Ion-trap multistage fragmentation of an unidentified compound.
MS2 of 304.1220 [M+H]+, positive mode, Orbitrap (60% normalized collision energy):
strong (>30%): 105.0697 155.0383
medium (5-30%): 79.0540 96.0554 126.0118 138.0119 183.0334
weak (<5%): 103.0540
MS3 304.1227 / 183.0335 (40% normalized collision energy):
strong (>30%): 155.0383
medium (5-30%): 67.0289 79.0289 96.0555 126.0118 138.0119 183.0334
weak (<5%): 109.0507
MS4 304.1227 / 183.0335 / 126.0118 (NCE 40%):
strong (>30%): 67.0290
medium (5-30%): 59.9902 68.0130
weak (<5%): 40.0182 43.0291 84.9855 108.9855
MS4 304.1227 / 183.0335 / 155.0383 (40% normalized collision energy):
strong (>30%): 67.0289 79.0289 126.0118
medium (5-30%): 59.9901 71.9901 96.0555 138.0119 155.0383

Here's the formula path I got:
C14H18N5OS+, minus C8H11N gives C6H7N4OS+, minus C2H3NO gives C4H4N3S+
C14H18N5OS+, minus C8H11N gives C6H7N4OS+, minus CO gives C5H7N4S+
What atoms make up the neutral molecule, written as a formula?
C14H17N5OS
Can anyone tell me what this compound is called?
2-[(4,6-diaminopyrimidin-2-yl)sulfanyl]-N-(1-phenylethyl)acetamide
Structure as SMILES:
CC(NC(=O)CSc1nc(N)cc(N)n1)c1ccccc1
